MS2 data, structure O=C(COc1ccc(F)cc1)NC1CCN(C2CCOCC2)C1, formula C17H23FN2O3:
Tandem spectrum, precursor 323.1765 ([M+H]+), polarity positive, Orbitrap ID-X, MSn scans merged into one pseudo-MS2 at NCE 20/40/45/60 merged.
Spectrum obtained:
mz,intensity
67.0540,8
70.0649,12
82.0649,24
108.0806,12
153.1147,17
239.1191,19
251.1191,9
323.1764,100
